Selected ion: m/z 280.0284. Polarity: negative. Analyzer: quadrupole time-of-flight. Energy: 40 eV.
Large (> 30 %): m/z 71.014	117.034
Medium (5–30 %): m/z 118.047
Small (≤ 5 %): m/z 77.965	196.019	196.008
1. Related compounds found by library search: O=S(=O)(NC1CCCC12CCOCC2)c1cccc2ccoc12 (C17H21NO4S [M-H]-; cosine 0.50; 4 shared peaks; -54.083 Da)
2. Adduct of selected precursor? [M-H]-
3. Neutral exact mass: 281.0358
4. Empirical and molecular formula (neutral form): C12H11NO5S
5. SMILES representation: O=C(O)C1CCN1S(=O)(=O)c1cc2ccccc2o1
